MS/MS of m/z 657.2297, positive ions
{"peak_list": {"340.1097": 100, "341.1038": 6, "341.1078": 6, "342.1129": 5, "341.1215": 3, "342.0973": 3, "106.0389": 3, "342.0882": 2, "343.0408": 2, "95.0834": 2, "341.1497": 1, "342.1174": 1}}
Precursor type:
[2M+Na]+
Monoisotopic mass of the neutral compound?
317.1198
Determine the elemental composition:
C16H19N3O2S
Give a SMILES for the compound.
COC(C(=O)N1CCN(c2nccs2)CC1)c1ccccc1
Best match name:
2-methoxy-2-phenyl-1-[4-(1,3-thiazol-2-yl)piperazin-1-yl]ethan-1-one
Instrument:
Bruker timsTOF Pro 2
Collision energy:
60 eV
Collision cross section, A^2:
267.3
